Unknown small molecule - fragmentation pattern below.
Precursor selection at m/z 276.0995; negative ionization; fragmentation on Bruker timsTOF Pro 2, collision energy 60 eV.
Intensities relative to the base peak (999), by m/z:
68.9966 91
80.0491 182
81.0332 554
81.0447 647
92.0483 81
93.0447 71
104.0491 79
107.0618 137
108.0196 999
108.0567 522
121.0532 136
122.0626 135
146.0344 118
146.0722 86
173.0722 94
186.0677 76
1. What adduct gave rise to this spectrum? [M-H]-
2. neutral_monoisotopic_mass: 277.1063
3. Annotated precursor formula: C13H14N3O4-
4. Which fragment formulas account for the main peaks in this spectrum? 108.0567 C5H6N3-; 108.0196 C4H2N3O-; 107.0618 C6H7N2-; 81.0332 C5H5O-; 80.0491 C5H6N-
5. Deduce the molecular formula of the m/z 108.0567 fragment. C5H6N3-
6. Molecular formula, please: C13H15N3O4
7. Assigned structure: o1cc(C(=O)Nc2cnn(C(C)(C)C(=O)O)c2)cc1C
